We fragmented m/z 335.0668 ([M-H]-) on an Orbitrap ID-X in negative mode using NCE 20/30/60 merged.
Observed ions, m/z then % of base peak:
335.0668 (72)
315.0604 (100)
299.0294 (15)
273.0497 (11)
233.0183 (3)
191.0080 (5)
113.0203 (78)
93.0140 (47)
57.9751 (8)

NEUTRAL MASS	336.0744
PRECURSOR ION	C16H13F2N2O2S-
FRAGMENTS	315.0604 C16H12FN2O2S-, 113.0203 C6H3F2-, 93.0140 C6H2F-
NEUTRAL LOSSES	FH (hydrogen fluoride) to 315.0604
FORMULA	C16H14F2N2O2S
RDBE	10
GROUPS	amide, ketone, benzene ring, thiazole, aryl fluoride
SMILES	CC1(C)CC(=O)c2sc(NC(=O)c3c(F)cccc3F)nc2C1
